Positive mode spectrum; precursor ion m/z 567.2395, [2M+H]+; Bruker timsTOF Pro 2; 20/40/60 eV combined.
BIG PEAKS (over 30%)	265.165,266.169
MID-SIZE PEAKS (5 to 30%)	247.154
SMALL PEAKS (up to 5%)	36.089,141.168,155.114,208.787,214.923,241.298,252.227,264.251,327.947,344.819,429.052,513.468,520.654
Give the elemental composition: C12H17N3O5.
